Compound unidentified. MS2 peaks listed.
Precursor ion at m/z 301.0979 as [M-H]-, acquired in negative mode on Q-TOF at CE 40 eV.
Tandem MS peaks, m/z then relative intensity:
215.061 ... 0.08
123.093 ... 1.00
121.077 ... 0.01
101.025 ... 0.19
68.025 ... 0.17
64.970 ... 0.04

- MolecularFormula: C11H18N4O4S
- Give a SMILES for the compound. O=C(O)CCCS(=O)(=O)N1CCCC(n2ccnn2)C1
